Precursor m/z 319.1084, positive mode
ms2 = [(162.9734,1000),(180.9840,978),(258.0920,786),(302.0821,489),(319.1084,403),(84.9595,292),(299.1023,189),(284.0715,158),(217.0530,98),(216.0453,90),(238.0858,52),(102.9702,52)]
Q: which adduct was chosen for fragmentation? [M+H]+. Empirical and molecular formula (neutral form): C16H15FN2O4. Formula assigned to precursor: C16H16FN2O4+. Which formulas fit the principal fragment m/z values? 302.0821 C16H13FNO4+; 299.1023 C16H15N2O4+; 258.0920 C15H13FNO2+. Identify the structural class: Quinolines and derivatives / Quinoline carboxylic acids. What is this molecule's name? Pazufloxacin. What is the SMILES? CC1COc2c(C3(N)CC3)c(F)cc3c(=O)c(C(=O)O)cn1c23. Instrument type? Orbitrap ID-X. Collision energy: 30% (normalized).
